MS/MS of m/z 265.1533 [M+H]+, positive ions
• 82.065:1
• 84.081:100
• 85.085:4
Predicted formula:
C12H19F3N2O
What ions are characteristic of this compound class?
84.081 = tetrahydropyridinium (piperidine type)
SMILES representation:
O=C(C1CCCCN1)N1CCCC(C(F)(F)F)C1
Instrument:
Bruker timsTOF Pro 2
Energy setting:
60 eV
